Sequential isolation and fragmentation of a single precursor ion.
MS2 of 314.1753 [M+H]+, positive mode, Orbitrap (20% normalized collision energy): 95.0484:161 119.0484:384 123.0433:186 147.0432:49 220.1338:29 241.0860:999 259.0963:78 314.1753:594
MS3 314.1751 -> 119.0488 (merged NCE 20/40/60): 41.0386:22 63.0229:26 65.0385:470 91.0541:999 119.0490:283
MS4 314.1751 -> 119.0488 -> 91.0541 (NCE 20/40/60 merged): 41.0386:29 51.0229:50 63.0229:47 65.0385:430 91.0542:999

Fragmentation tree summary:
C19H24NO3+ -(C11H17NO2)-> C8H7O+ -(CO)-> C7H7+
formula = C19H23NO3
smiles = C(=O)(c1ccccc1OCCOc1ccccc1)N(CC)CC
